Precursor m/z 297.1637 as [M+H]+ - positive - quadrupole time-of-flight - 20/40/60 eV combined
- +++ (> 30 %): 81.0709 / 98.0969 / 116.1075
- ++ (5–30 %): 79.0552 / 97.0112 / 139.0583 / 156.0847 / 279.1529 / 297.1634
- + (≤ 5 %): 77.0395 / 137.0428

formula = C15H24N2O2S
fragments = 116.1075 C6H14NO+; 98.0969 C6H12N+; 97.0112 C5H5S+; 81.0709 C6H9+; 79.0552 C6H7+
smiles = CC(CNC(=O)NC1CCCCC1O)Cc1cccs1
name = 1-(2-hydroxycyclohexyl)-3-[2-methyl-3-(thiophen-2-yl)propyl]urea
